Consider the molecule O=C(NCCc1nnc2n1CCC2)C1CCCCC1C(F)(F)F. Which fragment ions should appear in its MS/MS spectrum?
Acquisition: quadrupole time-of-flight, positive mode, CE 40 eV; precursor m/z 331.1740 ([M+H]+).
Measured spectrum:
mz	I(rel)	Ion
108.056	32	C5H6N3+
111.061	23	C7H8F+
124.087	76	C6H10N3+
131.067	50	C7H9F2+
136.087	1000	C7H10N3+
153.114	254	C7H13N4+
331.174	28	C15H22F3N4O+
CCS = 172.5
